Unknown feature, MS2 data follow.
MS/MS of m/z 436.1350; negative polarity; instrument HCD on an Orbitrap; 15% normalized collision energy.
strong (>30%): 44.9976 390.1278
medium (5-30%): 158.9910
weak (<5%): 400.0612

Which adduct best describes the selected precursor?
[M+HCOO]-
Chemical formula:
C19H22FN3O3S
Identify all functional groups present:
amide; sulfonamide; benzene ring; pyridine; piperidine; aryl fluoride
Suggested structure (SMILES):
O=C(CC1CCCCN1S(=O)(=O)c1ccc(F)cc1)NCc1cccnc1
